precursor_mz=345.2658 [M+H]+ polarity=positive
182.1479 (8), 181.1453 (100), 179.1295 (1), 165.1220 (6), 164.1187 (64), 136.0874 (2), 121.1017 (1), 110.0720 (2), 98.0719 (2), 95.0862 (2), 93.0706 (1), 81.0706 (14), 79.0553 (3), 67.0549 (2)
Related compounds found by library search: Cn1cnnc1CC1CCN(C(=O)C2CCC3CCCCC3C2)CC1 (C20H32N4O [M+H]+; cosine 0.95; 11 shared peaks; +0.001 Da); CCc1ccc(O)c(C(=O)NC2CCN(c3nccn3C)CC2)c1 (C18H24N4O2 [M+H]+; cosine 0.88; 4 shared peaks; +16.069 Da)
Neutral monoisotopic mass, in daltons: 344.2576
Which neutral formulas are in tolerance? C18H37N2O2P (-2.2 ppm), C20H32N4O (+2.6 ppm), C19H37ClN2O (-2.7 ppm), C20H40S2 (+4.0 ppm), C17H36N4OS (-7.1 ppm); 10 CHNOPSFCl formulas within 10 ppm
Proposed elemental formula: C20H32N4O
Major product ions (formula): 181.1453 C9H17N4+, 164.1187 C9H14N3+, 81.0706 C6H9+, 79.0553 C6H7+
Which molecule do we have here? 3,3-dicyclobutyl-1-{4-[(4-methyl-4H-1,2,4-triazol-3-yl)methyl]piperidin-1-yl}propan-1-one
Candidate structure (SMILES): Cn1cnnc1CC1CCN(C(=O)CC(C2CCC2)C2CCC2)CC1
Instrument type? Bruker timsTOF Pro 2
Collision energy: 40 eV
CCS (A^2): 189.4
